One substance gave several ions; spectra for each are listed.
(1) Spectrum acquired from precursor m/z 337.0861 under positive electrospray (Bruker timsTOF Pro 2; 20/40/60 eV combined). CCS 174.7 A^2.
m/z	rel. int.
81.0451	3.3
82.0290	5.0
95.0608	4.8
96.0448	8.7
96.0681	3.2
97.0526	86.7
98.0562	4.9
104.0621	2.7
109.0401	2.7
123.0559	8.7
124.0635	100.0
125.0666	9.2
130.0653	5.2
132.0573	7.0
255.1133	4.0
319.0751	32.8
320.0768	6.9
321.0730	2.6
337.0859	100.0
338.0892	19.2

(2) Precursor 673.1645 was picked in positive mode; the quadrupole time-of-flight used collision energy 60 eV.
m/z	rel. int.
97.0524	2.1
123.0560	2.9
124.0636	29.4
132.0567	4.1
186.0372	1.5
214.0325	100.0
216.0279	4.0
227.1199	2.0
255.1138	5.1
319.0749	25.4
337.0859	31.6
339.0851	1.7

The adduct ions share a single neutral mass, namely 336.0788 from 337.0861 as [M+H]+, 336.0786 from 673.1645 as [2M+H]+.
Formula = C15H16N2O5S
Fragments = from the [2M+H]+ precursor, 319.0749 C15H15N2O4S+; 124.0636 C6H8N2O+
Smiles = Cc1cc(C)c(S(=O)(=O)Nc2ccc(=O)n(C)c2)cc1C(=O)O
